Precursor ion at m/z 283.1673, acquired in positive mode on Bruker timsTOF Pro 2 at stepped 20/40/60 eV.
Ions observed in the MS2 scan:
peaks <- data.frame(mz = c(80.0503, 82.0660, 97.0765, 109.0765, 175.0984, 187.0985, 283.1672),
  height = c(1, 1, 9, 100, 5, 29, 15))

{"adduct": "[M+H]+", "formula": "C15H18N6", "smiles": "Cc1c(CNc2cccc(-c3ncn(C)n3)c2)cnn1C", "name": "N-[(1,5-dimethyl-1H-pyrazol-4-yl)methyl]-3-(1-methyl-1H-1,2,4-triazol-3-yl)aniline"}
